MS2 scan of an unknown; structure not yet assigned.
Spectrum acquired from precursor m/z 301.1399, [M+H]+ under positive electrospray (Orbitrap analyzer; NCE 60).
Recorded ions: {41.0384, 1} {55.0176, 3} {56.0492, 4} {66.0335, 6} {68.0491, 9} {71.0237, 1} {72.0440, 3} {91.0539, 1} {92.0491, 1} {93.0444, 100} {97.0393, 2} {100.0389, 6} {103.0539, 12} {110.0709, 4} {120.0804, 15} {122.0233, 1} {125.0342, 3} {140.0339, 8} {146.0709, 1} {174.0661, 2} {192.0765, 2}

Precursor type [M+H]+; M(neutral) = 301.1399 - 1.0073 = 300.1326 Da.
Within 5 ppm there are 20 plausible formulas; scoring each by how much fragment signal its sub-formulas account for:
C9H17ClN10 0.0 ppm, 84%
C14H24N2OS2 -1.3 ppm, 85%
C13H20N2O6 +1.6 ppm, 95%
C14H16N6O2 -2.8 ppm, 96%
C7H21FN8S2 +3.9 ppm, 23%
No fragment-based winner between C14H16N6O2 and C13H20N2O6; C14H16N6O2 is assigned (-2.8 ppm, RDBE 10).
Fragment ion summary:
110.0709 C5H8N3+, loss of C9H9N3O2
100.0389 C4H6NO2+, loss of C10H11N5
93.0444 C5H5N2+, loss of C9H12N4O2
68.0491 C4H6N+, loss of C10H11N5O2
66.0335 C4H4N+, loss of C10H13N5O2
56.0492 C3H6N+, loss of C11H11N5O2
55.0176 C3H3O+, loss of C11H14N6O
Pretty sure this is O=C(CCC(=O)NN=Cc1ccc[nH]1)NN=Cc1ccc[nH]1 - formula checks out as C14H16N6O2.
